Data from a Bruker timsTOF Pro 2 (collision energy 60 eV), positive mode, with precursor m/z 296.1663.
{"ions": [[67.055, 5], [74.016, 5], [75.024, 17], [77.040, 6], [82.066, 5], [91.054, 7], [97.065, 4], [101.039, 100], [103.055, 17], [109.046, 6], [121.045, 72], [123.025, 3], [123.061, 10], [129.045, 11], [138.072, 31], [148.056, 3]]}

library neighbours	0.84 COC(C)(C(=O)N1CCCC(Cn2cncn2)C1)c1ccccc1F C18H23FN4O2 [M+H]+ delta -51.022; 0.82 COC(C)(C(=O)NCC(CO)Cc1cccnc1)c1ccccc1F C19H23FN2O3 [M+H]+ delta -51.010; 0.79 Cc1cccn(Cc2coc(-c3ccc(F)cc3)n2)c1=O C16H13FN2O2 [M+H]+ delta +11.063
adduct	[M+H]+
candidate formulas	C16H22FNO3 (+2.2 ppm), C19H21NO2 (+6.1 ppm), C9H19F2N7O2 (+7.4 ppm), C9H25N7S2 (-7.7 ppm), C13H26FNO3S (-9.2 ppm); 17 CHNOPSFCl formulas within 10 ppm
formula	C16H22FNO3
precursor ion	C16H23FNO3+
fragments	138.072 C8H9FN+; 123.061 C8H8F+; 121.045 C8H6F+; 109.046 C7H6F+; 101.039 C8H5+; 97.065 C6H9O+; 82.066 C5H8N+; 67.055 C5H7+
diagnostic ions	109.046 = fluorobenzyl
smiles	COC1CCCC1NC(=O)C(C)(OC)c1ccccc1F
